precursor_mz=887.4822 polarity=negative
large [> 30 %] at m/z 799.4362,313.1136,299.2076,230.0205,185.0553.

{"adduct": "[M-H]-", "formula": "C38H68N10O14", "groups": "carboxylic acid, amide, alcohol, primary amine", "smiles": "C(CCC(N)=O)(NC(=O)C(NC(=O)C(CCC(=O)O)NC(=O)C(NC(=O)C(CCCCN)NC(=O)C(CCCCN)NC(=O)C(CC(C)C)NC(C)=O)C(C)O)C(C)O)C(=O)O", "instrument": "Orbitrap ID-X", "collision_energy": "NCE 30"}
